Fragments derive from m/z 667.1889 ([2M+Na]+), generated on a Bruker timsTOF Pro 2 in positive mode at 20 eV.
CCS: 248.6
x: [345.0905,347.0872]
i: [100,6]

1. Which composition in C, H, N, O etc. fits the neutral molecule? C15H16ClFN4O
2. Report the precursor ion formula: C30H32Cl2F2N8NaO2+
